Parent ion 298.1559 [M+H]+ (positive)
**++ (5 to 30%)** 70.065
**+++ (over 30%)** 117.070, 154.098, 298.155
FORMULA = C17H19N3O2
SMILES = C(=O)(C1CCc2ccccc21)N1CCCC1c1noc(C)n1
INSTRUMENT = Bruker timsTOF Pro 2
COLLISION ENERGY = 20 eV
CCS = 167.5
